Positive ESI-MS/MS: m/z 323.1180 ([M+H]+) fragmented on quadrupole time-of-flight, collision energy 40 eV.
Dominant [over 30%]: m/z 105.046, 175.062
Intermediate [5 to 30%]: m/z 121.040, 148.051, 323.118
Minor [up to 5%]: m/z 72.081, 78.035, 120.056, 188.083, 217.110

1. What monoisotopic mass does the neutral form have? 322.1100
2. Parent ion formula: C14H19N4O3S+
3. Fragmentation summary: 188.083 C10H10N3O+; 175.062 C8H7N4O+; 148.051 C7H6N3O+; 121.040 C6H5N2O+; 105.046 C6H5N2+
4. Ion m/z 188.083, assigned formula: C10H10N3O+
5. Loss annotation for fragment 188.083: C4H9NO2S
6. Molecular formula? C14H18N4O3S
7. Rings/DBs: 8
8. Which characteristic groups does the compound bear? sulfonamide, pyridine
9. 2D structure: CC(C)C(NS(=O)(=O)C1CC1)c1nc(-c2ccncc2)no1
